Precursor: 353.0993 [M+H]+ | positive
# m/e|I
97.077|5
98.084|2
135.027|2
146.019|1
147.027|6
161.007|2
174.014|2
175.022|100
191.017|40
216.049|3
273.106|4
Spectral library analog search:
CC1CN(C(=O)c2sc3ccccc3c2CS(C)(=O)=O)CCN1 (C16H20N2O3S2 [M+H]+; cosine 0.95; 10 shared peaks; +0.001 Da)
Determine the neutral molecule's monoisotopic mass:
352.0915
Neutral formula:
C16H20N2O3S2
Substructure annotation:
amide; sulfone; secondary amine; benzene ring; piperazine; thiophene
Candidate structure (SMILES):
CC1CNCCN1C(=O)c1sc2ccccc2c1CS(C)(=O)=O
Instrument:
Bruker timsTOF Pro 2
Collision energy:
40 eV
Collision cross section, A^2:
177.6
